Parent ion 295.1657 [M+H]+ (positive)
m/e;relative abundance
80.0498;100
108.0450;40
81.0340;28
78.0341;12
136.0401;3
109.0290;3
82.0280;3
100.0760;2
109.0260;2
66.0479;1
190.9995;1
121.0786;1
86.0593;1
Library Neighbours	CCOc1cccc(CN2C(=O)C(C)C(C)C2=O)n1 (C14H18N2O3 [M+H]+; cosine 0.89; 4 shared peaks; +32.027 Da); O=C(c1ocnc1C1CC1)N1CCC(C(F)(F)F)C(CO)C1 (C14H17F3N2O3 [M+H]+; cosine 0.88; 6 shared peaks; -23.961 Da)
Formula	C15H22N2O4
Groups	amide; morpholine
Smiles	CC(C)OCC1CN(C(=O)c2ocnc2C2CC2)CCO1
Instrument	Bruker timsTOF Pro 2
Collision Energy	60 eV
Ccs	164.9
